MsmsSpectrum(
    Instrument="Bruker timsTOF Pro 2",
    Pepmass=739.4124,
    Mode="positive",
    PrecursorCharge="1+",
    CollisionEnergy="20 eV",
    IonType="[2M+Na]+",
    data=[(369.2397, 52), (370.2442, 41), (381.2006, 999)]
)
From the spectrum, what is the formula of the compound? C18H26N6O2.
